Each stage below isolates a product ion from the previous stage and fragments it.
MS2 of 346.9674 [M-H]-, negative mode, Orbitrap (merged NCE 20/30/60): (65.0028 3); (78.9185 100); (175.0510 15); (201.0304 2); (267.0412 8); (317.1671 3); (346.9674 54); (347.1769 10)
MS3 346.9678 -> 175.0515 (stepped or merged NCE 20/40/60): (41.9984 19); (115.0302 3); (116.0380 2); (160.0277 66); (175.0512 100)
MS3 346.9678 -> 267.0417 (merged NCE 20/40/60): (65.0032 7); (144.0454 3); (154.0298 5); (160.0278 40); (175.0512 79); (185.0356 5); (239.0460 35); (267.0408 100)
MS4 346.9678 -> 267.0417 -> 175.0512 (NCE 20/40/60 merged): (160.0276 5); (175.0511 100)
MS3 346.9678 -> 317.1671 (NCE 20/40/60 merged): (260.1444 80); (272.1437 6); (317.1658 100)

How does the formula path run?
C14H8BrN2O4- -(C5HBrO2)-> C9H7N2O2-
C14H8BrN2O4- -(BrH)-> C14H7N2O4- -(C5O2)-> C9H7N2O2-
Elemental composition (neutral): C14H9BrN2O4. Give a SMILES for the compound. CN1C(=O)c2ccc(NC(=O)c3ccc(Br)o3)cc2C1=O. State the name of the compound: 5-bromo-N-(2-methyl-1,3-dioxo-2,3-dihydro-1H-isoindol-5-yl)furan-2-carboxamide.
